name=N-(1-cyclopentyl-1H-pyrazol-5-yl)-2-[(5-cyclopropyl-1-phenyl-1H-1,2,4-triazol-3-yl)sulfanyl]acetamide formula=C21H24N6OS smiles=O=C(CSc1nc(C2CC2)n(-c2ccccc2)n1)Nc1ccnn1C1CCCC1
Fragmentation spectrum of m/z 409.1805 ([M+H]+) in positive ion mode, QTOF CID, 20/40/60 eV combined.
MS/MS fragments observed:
strong (>30%): 230.0751 258.0701 409.1811
medium (5-30%): 84.0557 119.0607 152.1189 163.0330 341.1182
